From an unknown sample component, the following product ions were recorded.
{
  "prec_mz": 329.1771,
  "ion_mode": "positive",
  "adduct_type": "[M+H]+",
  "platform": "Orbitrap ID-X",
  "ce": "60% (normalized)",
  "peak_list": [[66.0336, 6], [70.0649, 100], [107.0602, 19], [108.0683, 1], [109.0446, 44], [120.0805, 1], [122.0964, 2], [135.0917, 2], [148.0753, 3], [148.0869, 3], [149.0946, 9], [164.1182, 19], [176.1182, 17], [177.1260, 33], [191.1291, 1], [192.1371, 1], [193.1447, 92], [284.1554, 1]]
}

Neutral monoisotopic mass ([M+H]+): 329.1771 - 1.0073 = 328.1698 Da
formula_candidates=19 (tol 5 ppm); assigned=C18H21FN4O; error=-0.4 ppm; rdbe=10
Subformula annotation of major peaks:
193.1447 C10H17N4+, loss of C8H5FO
177.1260 C10H15N3+, loss of C8H7FNO
176.1182 C10H14N3+, loss of C8H8FNO
164.1182 C9H14N3+, loss of C9H8FNO
149.0946 C8H11N3+, loss of C10H11FNO
148.0753 C9H10NO+, loss of C9H12FN3
109.0446 C7H6F+, loss of C11H16N4O; fluorobenzyl
107.0602 C6H7N2+, loss of C12H15FN2O
70.0649 C4H8N+, loss of C14H14FN3O; pyrrolinium (proline/pyrrolidine immonium)
The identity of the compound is Cc1cc(N2CCCC2)nc(CNC(=O)Cc2ccc(F)cc2)n1, formula C18H21FN4O.
